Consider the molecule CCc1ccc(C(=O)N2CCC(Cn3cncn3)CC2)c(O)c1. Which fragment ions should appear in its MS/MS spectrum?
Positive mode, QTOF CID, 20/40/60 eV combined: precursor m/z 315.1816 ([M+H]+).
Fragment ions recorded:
strong (>30%): 149.061 [C9H9O2+] 167.130 [C8H15N4+]
medium (5-30%): 77.040 [C6H5+] 91.055 [C7H7+] 98.097 [C6H12N+] 315.182 [C17H23N4O2+]
weak (<5%): 103.055 [C8H7+] 134.037
